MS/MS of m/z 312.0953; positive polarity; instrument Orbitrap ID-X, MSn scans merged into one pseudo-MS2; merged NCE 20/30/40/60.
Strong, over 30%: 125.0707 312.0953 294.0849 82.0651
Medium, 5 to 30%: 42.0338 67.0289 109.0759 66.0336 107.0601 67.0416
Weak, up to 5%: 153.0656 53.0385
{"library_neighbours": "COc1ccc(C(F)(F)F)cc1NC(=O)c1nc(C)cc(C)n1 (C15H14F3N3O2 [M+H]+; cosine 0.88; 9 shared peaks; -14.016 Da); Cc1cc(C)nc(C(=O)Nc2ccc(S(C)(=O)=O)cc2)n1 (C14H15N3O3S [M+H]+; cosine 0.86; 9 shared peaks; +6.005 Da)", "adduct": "[M+H]+", "neutral_mass": "311.0882", "candidate_formulas": "C14H12F3N3O2 (-0.4 ppm), C12H17N5OS2 (+1.8 ppm), C15H16F2NO2P (-2.1 ppm), C8H18Cl2F3N5 (-3.6 ppm), C11H22ClN3OS2 (-4.0 ppm); 27 CHNOPSFCl formulas within 5 ppm", "formula": "C14H12F3N3O2", "smiles": "O(c1ccc(NC(=O)c2nc(C)cc(C)n2)cc1)C(F)(F)F"}
